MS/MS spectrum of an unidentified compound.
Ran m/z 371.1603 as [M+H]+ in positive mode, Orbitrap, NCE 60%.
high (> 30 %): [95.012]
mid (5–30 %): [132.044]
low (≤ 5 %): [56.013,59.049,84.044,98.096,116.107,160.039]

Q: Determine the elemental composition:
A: C20H22N2O5
Q: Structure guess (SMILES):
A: CC1CN(C(=O)C2CN(C(=O)c3ccco3)c3ccccc3O2)CC(C)O1
